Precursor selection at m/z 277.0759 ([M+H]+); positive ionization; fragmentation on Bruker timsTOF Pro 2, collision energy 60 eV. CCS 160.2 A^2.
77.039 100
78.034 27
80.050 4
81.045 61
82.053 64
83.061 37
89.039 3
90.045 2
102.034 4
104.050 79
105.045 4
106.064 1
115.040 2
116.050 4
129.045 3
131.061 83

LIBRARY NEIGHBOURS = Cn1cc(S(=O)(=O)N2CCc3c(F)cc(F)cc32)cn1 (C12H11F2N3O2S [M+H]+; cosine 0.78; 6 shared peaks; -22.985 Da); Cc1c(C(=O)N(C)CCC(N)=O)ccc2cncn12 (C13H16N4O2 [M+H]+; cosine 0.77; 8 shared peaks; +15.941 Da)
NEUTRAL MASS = 276.0681
FORMULA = C12H12N4O2S
DIAGNOSTIC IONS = 77.039 = phenyl
SMILES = Cc1cccc(NS(=O)(=O)c2cnn(C)c2)c1C#N
